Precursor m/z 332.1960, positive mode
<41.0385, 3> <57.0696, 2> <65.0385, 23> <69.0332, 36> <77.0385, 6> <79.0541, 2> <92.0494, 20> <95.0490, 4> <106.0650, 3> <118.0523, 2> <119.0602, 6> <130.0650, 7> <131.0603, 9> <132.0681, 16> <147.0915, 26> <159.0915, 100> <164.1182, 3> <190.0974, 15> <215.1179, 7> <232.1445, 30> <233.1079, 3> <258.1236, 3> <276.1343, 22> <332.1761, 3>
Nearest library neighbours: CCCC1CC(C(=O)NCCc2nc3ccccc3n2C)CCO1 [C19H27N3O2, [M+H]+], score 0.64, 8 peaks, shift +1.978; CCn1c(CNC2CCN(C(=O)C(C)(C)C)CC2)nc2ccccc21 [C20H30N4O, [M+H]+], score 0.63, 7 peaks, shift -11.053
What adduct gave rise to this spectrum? [M+H]+
So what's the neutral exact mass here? 331.1896
What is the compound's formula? C18H25N3O3
Determine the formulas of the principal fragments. 232.1445 C13H18N3O+; 159.0915 C10H11N2+; 69.0332 C4H5O+
Characteristic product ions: 77.0385 = phenyl
Structural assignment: CC(C)(C)OC(=O)N1CC(Nc2ccccc2NC(=O)C2CC2)C1
Instrument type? Orbitrap ID-X, MSn scans merged into one pseudo-MS2
CE: NCE 20/30/40/60 merged
